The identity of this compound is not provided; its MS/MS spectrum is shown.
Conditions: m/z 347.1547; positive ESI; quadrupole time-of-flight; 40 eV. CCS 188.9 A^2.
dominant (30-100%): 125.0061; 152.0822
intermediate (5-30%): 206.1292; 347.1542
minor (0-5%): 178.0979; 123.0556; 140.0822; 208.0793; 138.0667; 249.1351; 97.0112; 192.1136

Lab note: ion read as [M+H]+, so M = 347.1547 - 1.0073 = 346.1474 Da.
Formula: C17H22N4O2S, +3.1 ppm, RDBE 9 (one of 67 candidates at 10 ppm).
Reading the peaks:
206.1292 C11H16N3O+, loss of C6H7NOS
178.0979 C9H12N3O+, loss of C8H11NOS
152.0822 C7H10N3O+, loss of C10H13NOS
125.0061 C6H5OS+, loss of C11H18N4O
123.0556 C6H7N2O+, loss of C11H16N2OS
The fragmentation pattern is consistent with COc1nc(C)cc(N2CCC(NC(=O)c3ccc(C)s3)CC2)n1, formula C17H22N4O2S.
